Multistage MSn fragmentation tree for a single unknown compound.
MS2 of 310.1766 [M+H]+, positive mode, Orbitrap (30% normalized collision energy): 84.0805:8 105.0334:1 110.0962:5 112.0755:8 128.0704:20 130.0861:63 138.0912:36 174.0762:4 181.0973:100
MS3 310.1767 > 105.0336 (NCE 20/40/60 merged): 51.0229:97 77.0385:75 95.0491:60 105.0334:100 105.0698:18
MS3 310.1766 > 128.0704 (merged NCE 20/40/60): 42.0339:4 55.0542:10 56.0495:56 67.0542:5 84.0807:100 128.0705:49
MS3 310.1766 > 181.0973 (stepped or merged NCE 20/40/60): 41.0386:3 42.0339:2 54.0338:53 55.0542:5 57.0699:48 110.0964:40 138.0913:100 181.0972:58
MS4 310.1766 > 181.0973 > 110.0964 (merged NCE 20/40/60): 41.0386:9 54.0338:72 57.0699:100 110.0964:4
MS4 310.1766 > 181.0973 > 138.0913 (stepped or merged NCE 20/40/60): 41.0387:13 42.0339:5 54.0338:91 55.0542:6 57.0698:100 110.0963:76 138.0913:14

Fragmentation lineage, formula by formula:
C15H24N3O4+ -(C8H19N3O3)-> C7H5O+
C15H24N3O4+ -(C9H14N2O2)-> C6H10NO2+
C15H24N3O4+ -(C6H11NO2)-> C9H13N2O2+ -(C2HNO2)-> C7H12N+
C15H24N3O4+ -(C6H11NO2)-> C9H13N2O2+ -(CHNO)-> C8H12NO+
{"formula": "C15H23N3O4", "smiles": "CC(C)(C)c1coc(CNC(=O)N2CCCC(C(=O)O)C2)n1"}
